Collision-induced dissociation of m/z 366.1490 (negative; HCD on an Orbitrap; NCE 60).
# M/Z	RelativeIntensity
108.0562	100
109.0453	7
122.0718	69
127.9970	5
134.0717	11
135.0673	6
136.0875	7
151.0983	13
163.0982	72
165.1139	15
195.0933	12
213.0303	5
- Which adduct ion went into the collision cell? [M+Cl]-
- What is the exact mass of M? 331.1808
- Best-matching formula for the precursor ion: C17H22ClFN5O-
- What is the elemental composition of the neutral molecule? C17H22FN5O
- What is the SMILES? Cc1nc(C2CCN(CC(=O)NCc3ccc(C)c(F)c3)C2)n[nH]1
